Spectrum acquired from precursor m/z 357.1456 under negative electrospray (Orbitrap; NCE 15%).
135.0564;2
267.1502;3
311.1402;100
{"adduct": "[M+HCOO]-", "candidate_formulas": "C18H20N2O3 (0.0 ppm), C8H18F2N8O3 (+1.3 ppm), C15H24ClF3O (+2.0 ppm), C13H23F3N2OS (-3.0 ppm), C12H21N6O2P (+3.3 ppm); 18 CHNOPSFCl formulas within 5 ppm", "formula": "C18H20N2O3", "groups": "carboxylic acid, amide, benzene ring, pyridine", "name": "6-methyl-5-({[4-(propan-2-yl)phenyl]methyl}carbamoyl)pyridine-3-carboxylic acid", "smiles": "Cc1ncc(C(=O)O)cc1C(=O)NCc1ccc(C(C)C)cc1"}
